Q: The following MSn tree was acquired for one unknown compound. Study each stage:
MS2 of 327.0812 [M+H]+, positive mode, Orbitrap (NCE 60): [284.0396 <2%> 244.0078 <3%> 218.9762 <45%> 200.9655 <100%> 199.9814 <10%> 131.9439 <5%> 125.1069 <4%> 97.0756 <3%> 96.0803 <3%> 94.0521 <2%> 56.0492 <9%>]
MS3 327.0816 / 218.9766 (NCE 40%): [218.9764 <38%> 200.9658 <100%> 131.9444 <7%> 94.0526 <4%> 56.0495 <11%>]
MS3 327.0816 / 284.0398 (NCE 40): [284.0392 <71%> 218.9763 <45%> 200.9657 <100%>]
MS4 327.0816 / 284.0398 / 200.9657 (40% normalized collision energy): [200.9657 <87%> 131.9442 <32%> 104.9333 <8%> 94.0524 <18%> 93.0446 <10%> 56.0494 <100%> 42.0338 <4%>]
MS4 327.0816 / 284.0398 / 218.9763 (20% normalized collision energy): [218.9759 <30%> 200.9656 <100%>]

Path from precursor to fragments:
C13H20BrN4O+, minus C2H5N gives C11H15BrN3O+, minus C5H9N gives C6H6BrN2O+
FORMULA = C13H19BrN4O
NAME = 2-[(4-bromo-1,5-dimethyl-1H-pyrazol-3-yl)carbonyl]octahydropyrrolo[1,2-a]pyrazine
SMILES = Cc1c(Br)c(C(=O)N2CCN3CCCC3C2)nn1C
